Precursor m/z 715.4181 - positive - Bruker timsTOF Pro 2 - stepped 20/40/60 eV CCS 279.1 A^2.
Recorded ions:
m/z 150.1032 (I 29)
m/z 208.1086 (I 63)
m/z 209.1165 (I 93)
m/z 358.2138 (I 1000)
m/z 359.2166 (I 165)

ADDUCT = [2M+H]+
FORMULA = C20H27N3O3
SMILES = COC(=O)C1CCc2nnc(COc3cc(C)ccc3C(C)C)n2CC1
